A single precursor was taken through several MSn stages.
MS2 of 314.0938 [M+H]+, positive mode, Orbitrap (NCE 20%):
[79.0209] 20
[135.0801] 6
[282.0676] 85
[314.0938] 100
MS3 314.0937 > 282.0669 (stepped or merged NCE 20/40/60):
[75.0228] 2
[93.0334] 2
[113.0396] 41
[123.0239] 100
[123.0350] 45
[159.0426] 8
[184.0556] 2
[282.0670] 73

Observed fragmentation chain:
C16H13FN3O3+ -(CH4O)-> C15H9FN3O2+
Determine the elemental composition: C16H12FN3O3
Can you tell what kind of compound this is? Benzophenones
Please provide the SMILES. COC(=O)Nc1nc2ccc(C(=O)c3ccc(F)cc3)cc2[nH]1
Identify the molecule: Flubendazole
